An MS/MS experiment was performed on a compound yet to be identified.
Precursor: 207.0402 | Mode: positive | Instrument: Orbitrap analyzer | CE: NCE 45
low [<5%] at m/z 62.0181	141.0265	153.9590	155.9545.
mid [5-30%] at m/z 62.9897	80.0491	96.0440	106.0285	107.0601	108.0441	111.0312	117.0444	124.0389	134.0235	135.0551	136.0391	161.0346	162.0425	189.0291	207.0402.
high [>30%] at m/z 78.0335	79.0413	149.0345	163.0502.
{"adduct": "[M+H]+", "formula": "C9H6N2O4", "smiles": "O=C(O)CN1C(=O)c2ccncc2C1=O"}
